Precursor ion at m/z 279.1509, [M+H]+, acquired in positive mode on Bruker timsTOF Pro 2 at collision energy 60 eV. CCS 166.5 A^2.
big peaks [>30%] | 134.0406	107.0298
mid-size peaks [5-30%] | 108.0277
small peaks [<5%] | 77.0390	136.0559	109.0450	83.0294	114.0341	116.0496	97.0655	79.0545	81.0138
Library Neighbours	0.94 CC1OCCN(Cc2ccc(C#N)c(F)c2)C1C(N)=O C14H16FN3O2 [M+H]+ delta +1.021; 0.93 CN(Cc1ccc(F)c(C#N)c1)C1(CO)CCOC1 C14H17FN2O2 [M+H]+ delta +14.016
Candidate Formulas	C16H23O2P (+0.2 ppm), C15H19FN2O2 (+2.0 ppm), C12H20F2N2O3 (-2.1 ppm); 13 CHNOPSFCl formulas within 10 ppm
Formula	C15H19FN2O2
Fragments	136.0559 C8H7FN+; 134.0406 C8H5FN+; 107.0298 C7H4F+; 77.0390 C6H5+
Smiles	CN(Cc1ccc(F)c(C#N)c1)C1(CO)CCOCC1
